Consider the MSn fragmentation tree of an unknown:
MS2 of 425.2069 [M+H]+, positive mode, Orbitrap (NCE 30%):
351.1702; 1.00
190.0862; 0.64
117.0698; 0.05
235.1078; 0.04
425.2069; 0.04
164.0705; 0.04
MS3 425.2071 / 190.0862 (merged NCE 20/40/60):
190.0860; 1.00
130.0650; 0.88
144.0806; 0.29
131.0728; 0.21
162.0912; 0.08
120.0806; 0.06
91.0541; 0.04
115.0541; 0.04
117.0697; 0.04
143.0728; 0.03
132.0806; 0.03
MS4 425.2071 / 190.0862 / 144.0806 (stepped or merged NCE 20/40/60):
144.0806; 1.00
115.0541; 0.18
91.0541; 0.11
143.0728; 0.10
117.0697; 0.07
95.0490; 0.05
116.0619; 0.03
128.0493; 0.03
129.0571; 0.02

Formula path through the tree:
C24H29N2O5+, minus C13H17NO3 gives C11H12NO2+, minus CH2O2 gives C10H10N+
Q: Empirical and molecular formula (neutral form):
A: C24H28N2O5
Q: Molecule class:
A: Amino acids, peptides, and analogues
Q: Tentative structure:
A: CCOC(=O)C(CCc1ccccc1)NC1CCc2ccccc2N(CC(=O)O)C1=O
Q: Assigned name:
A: benazepril
